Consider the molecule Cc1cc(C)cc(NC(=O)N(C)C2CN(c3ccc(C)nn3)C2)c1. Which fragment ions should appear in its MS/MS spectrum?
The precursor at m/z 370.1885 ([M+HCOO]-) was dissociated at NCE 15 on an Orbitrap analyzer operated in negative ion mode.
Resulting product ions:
strong (>30%): 324.183 [C18H22N5O-]
medium (5-30%): 44.998 177.103 [C10H13N2O-]
weak (<5%): 120.081 [C8H10N-]
